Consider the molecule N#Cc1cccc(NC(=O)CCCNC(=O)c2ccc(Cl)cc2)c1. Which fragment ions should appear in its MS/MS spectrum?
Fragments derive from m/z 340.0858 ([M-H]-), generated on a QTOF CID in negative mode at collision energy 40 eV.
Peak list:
n|Product m/z|Height
1|111.0007|13
2|117.0453|100
3|167.0266|3
4|194.0384|15
5|222.0339|3
